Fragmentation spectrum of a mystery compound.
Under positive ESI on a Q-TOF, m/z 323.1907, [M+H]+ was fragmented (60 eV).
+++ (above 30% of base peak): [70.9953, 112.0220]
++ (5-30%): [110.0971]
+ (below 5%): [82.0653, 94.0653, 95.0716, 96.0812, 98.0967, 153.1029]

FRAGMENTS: 112.0220 C5H6NS+; 110.0971 C7H12N+; 96.0812 C6H10N+
FORMULA: C16H26N4OS
RDBE: 6
SMILES: C(NC(=O)NCC1CCN(Cc2csc(C)n2)CC1)C(=C)C
